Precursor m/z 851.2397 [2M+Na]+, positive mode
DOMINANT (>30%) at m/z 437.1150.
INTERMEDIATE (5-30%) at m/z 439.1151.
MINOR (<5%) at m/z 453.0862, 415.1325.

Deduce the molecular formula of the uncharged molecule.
C21H22N2O5S
Which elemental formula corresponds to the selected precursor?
C42H44N4NaO10S2+
Instrument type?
Bruker timsTOF Pro 2
Which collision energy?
40 eV
Collision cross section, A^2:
281.6
